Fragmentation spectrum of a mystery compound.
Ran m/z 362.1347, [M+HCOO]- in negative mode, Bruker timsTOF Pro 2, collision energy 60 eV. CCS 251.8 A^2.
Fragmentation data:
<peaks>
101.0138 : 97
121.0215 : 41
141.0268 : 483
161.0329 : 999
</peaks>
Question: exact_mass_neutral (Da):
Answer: 317.1351
Question: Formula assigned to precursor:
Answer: C15H19F3N3O4-
Question: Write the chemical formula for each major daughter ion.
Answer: 161.0329 C6H4F3N2-; 141.0268 C6H3F2N2-; 101.0138 C6HN2-
Question: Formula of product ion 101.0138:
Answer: C6HN2-
Question: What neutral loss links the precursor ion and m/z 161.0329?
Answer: C9H15NO4
Question: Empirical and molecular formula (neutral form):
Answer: C14H18F3N3O2
Question: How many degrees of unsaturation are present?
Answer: 6
Question: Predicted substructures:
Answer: alcohol; urea; pyridine; trifluoromethyl
Question: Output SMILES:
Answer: O=C(NCC1CCCCC1O)Nc1ccc(C(F)(F)F)nc1
Question: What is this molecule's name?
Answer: 3-{[(1S,2R)-2-hydroxycyclohexyl]methyl}-1-[6-(trifluoromethyl)pyridin-3-yl]urea
